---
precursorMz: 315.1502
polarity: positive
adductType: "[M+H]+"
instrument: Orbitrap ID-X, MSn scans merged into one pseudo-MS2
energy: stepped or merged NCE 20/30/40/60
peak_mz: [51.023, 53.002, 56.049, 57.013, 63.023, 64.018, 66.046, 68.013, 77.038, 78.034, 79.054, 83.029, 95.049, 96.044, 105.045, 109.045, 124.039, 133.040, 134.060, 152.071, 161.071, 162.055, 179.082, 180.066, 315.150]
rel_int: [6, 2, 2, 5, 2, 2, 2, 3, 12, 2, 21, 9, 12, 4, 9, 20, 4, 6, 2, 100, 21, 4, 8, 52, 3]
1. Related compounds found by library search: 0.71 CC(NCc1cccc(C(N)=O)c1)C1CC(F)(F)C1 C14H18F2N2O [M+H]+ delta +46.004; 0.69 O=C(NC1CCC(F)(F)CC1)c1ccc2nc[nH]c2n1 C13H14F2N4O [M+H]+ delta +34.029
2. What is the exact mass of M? 314.1431
3. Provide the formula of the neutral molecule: C18H19FN2O2
4. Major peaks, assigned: 161.071 C9H9N2O+, 109.045 C7H6F+, 79.054 C6H7+
5. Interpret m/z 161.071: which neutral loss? C9H11FO
6. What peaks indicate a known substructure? 109.045 = fluorobenzyl, 77.038 = phenyl
7. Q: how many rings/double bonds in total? 10
8. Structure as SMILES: CC(Cc1ccccc1F)NC(=O)c1cc2c(cn1)OCCC2
